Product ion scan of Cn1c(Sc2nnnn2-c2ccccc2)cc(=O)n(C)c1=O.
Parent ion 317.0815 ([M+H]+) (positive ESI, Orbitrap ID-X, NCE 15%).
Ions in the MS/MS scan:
abundant, > 30 % at m/z 172.030 231.100 257.103.
less abundant, 5–30 % at m/z 117.045 230.093 118.052 97.039 198.033.
low abundance, ≤ 5 % at m/z 154.061 159.055 232.053 145.076.
